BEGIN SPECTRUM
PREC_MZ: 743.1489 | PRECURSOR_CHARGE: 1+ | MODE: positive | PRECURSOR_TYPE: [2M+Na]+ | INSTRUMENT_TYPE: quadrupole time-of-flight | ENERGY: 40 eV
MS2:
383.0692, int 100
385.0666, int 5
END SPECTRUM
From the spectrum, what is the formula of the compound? C17H14ClFN4O2
Formula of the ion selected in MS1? C34H28Cl2F2N8NaO4+
